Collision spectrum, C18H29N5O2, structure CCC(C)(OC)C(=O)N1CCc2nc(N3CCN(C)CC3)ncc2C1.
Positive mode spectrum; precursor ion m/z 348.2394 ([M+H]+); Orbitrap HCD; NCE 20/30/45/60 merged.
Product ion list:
(148.0867,443) [C8H10N3+]
(160.0867,246) [C9H10N3+]
(175.0978,180) [C9H11N4+]
(187.0977,151) [C10H11N4+]
(231.1605,232) [C13H19N4+]
(259.1552,152) [C14H19N4O+]
(291.1817,346) [C15H23N4O2+]
(348.2390,1000) [C18H30N5O2+]
